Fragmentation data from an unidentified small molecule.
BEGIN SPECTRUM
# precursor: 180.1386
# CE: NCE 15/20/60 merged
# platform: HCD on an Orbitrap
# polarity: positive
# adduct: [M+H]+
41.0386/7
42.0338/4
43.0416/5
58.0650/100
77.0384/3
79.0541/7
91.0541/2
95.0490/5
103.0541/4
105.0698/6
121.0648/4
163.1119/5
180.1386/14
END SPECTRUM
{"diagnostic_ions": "77.0384 = phenyl", "formula": "C11H17NO", "rdbe": "4", "smiles": "Cc1cccc(C)c1OCC(C)N", "name": "Mexiletine"}
